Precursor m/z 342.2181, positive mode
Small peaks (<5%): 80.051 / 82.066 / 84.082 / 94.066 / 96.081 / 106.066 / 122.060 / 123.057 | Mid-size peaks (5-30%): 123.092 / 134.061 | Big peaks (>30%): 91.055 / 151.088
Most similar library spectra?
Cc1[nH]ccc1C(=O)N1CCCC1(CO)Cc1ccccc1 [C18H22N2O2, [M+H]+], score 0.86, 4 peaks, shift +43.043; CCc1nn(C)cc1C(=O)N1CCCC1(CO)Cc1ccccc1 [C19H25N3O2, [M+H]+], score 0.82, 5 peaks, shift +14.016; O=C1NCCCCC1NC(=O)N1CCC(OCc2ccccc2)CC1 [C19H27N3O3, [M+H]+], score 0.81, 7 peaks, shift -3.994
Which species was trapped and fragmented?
[M+H]+
Formula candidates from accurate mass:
C15H30F3N3S (-1.3 ppm), C20H27N3O2 (+1.5 ppm), C17H31ClF3N (+3.3 ppm), C19H32ClNO2 (-3.9 ppm), C13H32N3O5P (+8.4 ppm); 29 CHNOPSFCl formulas within 10 ppm
What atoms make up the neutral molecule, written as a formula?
C20H27N3O2
Which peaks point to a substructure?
91.055 = benzyl/tropylium; 84.082 = tetrahydropyridinium (piperidine type)
IHD?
9
What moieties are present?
amide; secondary amine; benzene ring; piperidine
Enter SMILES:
CC(C)CN(Cc1ccccc1)C(=O)c1cc(C2CCNCC2)no1
Instrument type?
Bruker timsTOF Pro 2
CE:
40 eV
CCS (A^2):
193.3
